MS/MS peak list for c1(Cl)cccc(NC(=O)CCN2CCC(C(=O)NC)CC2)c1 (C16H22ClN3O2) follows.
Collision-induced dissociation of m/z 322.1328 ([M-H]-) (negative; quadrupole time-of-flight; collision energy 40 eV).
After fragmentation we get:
126.0118:100[C6H5ClN-] 138.0922:14[C8H12NO-] 139.0867:10[C7H11N2O-] 141.1033:61[C7H13N2O-] 180.0225:18[C9H7ClNO-]
CCS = 174.0
